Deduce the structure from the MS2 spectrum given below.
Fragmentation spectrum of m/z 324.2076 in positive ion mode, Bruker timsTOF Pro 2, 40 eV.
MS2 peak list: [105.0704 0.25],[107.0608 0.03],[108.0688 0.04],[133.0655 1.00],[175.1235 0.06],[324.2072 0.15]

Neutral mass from [M+H]+: 324.2076 - 1.0073 = 323.2003 Da.
Searched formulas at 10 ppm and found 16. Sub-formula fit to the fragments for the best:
C20H25N3O +1.7 ppm, 100%
C17H26FN3O2 -1.8 ppm, 100%
C17H29N3OS -8.7 ppm, 100%
Coverage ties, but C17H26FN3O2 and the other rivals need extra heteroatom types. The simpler C20H25N3O is right (+1.7 ppm; RDBE 10).
Major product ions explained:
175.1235 C11H15N2+, loss of C9H11NO
133.0655 C9H9O+, loss of C11H17N3
108.0688 C6H8N2+, loss of C14H18NO
105.0704 C8H9+, loss of C12H17N3O
Answer: C20H25N3O, Cc1ccc(C)c(C(=O)NCC2CCN(c3ccncc3)CC2)c1
